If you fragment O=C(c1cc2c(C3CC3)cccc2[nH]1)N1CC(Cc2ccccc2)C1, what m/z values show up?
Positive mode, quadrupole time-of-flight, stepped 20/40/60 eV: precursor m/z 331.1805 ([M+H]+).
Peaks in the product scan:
mz,intensity,formula
331.181,100,C22H23N2O+
131.086,83,C10H11+
184.077,71,C12H10NO+
129.071,62,C10H9+
91.055,60,C7H7+
128.063,29,C10H8+
116.063,16,C9H8+
127.055,10,C10H7+
115.055,10,C9H7+
158.097,8,C11H12N+
156.082,8,C11H10N+
154.066,6,C11H8N+
148.113,6,C10H14N+
155.072,3,C11H9N+
